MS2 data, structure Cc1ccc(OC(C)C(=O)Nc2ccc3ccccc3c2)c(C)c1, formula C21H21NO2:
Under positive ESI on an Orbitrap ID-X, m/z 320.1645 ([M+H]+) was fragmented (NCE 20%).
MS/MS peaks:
intense (> 30 %) at m/z 149.0958 198.0913.
moderate (5–30 %) at m/z 144.0805 155.0852 170.0964 199.0992.
faint (≤ 5 %) at m/z 177.0909 320.1624.
